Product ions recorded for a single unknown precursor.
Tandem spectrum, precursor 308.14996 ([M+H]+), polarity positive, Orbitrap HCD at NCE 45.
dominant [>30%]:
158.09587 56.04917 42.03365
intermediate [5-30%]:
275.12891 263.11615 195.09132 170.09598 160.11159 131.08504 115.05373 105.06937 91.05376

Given [M+H]+, one obtains M = 308.14996 - 1.0073 = 307.1427 Da.
The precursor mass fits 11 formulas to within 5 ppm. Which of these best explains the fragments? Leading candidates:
C17H25NS2 -0.5 ppm, 93%
C17H17N5O -2.0 ppm, 100%
C12H17F4N5 +2.2 ppm, 60%
C16H21NO5 +2.3 ppm, 93%
C9H19ClFN9 -3.0 ppm, 90%
m/z 275.12891 fits C17H15N4+ from C17H17N5O but has no sub-formula in C17H25NS2.
Best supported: C17H17N5O, mass error -2.0 ppm, RDBE 12.
Sub-formulas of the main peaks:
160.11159 C11H14N+, loss of C6H4N4O
158.09587 C11H12N+, loss of C6H6N4O
91.05376 C7H7+, loss of C10H11N5O
56.04917 C3H6N+, loss of C14H12N4O
42.03365 C2H4N+, loss of C15H14N4O
Matched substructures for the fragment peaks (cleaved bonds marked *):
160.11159 *C1(c2ccccc2)CCNCC1
158.09587 *C1(c2ccccc2)CCNCC1
These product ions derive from c1ccc(C2(c3nc(-c4ccncn4)no3)CCNCC2)cc1, molecular formula C17H17N5O.
